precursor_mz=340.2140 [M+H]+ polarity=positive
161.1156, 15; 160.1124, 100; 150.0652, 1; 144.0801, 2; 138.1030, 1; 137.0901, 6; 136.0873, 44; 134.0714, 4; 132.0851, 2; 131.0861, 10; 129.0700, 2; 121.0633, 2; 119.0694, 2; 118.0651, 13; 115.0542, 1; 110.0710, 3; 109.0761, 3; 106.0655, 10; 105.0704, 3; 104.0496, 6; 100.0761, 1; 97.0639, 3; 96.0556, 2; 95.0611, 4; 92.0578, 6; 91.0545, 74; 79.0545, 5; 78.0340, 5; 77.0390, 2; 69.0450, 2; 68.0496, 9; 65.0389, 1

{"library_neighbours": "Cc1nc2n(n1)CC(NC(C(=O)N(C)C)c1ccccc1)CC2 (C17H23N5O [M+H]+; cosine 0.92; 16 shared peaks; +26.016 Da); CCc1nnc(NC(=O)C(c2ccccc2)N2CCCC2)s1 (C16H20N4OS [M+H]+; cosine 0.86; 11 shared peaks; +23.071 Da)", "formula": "C19H25N5O", "fragments": "160.1124 C11H14N+; 136.0873 C7H10N3+; 118.0651 C8H8N+; 106.0655 C7H8N+; 91.0545 C7H7+", "smiles": "C1C(NC(C(=O)N2CCCC2)c2ccccc2)CCc2nc(C)nn21", "instrument": "Bruker timsTOF Pro 2", "collision_energy": "60 eV", "ccs": "185.3"}
